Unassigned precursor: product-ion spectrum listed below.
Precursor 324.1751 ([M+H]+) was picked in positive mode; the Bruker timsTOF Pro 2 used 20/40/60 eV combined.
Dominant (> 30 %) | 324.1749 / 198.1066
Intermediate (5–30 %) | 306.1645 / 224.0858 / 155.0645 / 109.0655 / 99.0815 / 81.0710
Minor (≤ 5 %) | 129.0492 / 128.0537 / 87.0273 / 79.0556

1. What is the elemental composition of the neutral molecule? C16H25N3O2S
2. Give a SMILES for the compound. Cc1nc(N2CCN(C(=O)C3(O)CCCCC3)CC2)sc1C
